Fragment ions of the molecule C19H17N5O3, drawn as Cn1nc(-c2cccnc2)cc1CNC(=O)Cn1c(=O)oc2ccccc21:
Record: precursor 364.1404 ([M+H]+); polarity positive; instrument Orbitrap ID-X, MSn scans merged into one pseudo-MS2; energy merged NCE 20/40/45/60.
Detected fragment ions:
TALL (> 30 %) at m/z 172.0871.
MEDIUM (5–30 %) at m/z 78.0338 102.0464 128.0495 129.0573 145.0761 160.0869 364.1402.
SHORT (≤ 5 %) at m/z 130.0651 143.0604 157.0635 187.0978.
